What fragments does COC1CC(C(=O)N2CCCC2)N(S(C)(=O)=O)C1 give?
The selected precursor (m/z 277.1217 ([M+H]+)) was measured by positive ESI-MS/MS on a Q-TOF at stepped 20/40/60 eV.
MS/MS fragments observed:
68.0504:8 72.0814:3 99.0686:2 100.0764:19 146.0280:44 167.1189:2 178.0544:100 199.1448:2 245.0964:8 277.1225:95
